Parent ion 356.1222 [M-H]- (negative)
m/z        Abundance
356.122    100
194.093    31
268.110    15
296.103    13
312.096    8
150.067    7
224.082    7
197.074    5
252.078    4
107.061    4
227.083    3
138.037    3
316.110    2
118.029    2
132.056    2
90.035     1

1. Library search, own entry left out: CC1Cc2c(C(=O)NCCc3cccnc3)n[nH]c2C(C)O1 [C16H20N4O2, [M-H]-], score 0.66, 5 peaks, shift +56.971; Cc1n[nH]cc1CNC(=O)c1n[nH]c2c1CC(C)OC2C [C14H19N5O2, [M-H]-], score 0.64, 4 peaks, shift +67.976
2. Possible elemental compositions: C16H18F3N3O3 (-1.5 ppm), C11H22ClF2N7S (-5.4 ppm), C14H23F3NO4P (-6.2 ppm), C11H25Cl2N7S (+7.2 ppm); 78 CHNOPSFCl formulas within 10 ppm
3. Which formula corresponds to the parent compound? C16H18F3N3O3
4. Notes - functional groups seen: amide, furan, pyrazole, trifluoromethyl
5. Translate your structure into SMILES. Cc1occ(C(F)(F)F)c1CNC(=O)c1n[nH]c2c1CC(C)OC2C
6. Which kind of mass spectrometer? Bruker timsTOF Pro 2
7. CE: 20/40/60 eV combined
8. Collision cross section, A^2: 193.1
